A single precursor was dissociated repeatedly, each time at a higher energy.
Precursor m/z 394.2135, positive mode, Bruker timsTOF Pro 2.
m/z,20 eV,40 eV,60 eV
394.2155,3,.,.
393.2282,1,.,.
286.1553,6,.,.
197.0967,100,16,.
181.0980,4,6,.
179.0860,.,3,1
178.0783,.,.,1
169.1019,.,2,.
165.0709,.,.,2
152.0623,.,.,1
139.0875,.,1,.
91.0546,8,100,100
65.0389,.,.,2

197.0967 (C14H13O+) rules the low-energy spectrum, and 91.0546 (C7H7+) rules the high-energy one.
Which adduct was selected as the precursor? [M+H]+
Main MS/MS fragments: 197.0967 C14H13O+; 91.0546 C7H7+
Elemental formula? C23H27N3O3
Putative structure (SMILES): COc1ccccc1C(NC(=O)N1CCC2(CC1)CNC(=O)C2)c1ccccc1
